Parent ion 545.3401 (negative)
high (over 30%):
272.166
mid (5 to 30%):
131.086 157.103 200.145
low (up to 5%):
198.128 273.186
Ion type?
[2M-H]-
Formula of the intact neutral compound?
C17H23NO2
Annotated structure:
O=C(O)CCN1CCCC2(CCCc3ccccc32)C1
Instrument:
Bruker timsTOF Pro 2
CE:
60 eV
Collision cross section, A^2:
233.2
